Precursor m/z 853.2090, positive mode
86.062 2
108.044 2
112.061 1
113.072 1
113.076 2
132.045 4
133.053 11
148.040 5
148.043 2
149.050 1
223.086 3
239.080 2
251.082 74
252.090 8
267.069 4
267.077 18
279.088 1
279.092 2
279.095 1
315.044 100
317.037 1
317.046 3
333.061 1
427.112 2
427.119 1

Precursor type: [2M+H]+. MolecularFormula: C20H18N4O5S. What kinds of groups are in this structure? amide, nitrile, sulfonamide, benzene ring. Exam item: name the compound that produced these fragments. 2-(2-cyanophenoxy)-N-{4-[(3,4-dimethyl-1,2-oxazol-5-yl)sulfamoyl]phenyl}acetamide. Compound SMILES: Cc1noc(NS(=O)(=O)c2ccc(NC(=O)COc3ccccc3C#N)cc2)c1C. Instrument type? Bruker timsTOF Pro 2. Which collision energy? 60 eV. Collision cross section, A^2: 271.8.
